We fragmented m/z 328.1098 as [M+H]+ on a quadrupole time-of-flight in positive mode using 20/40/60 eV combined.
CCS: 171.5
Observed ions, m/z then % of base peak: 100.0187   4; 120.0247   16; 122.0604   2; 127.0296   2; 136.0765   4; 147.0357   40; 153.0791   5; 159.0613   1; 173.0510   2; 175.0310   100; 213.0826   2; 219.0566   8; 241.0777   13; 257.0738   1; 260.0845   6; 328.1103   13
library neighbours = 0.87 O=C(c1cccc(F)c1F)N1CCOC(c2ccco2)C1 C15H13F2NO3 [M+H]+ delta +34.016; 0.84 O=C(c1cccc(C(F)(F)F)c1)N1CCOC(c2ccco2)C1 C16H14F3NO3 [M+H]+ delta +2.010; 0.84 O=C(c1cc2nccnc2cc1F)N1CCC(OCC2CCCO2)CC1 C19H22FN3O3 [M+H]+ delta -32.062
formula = C17H14FN3O3
fragments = 260.0845 C13H11FN3O2+; 219.0566 C11H8FN2O2+; 175.0310 C9H4FN2O+; 147.0357 C8H4FN2+
groups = amide; benzene ring; morpholine; furan; aryl fluoride
smiles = O=C(c1cc2nccnc2cc1F)N1CCOC(c2ccco2)C1
